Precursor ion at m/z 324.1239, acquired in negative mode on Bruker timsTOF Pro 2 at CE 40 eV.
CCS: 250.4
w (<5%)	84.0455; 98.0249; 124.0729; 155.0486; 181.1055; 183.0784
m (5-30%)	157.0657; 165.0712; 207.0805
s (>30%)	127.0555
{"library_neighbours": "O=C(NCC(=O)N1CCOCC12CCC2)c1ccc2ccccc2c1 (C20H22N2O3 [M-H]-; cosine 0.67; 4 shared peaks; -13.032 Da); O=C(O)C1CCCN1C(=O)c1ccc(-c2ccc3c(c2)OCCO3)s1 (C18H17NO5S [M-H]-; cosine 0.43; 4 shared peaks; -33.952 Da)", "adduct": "[M-H]-", "neutral_mass": "325.1314", "formula": "C19H19NO4", "fragments": "165.0712 C13H9-, 157.0657 C11H9O-, 127.0555 C10H7-, 98.0249 C4H4NO2-, 84.0455 C4H6NO-", "smiles": "c1cccc2cccc(COC3CN(C(=O)C4(C(=O)O)CC4)C3)c12"}
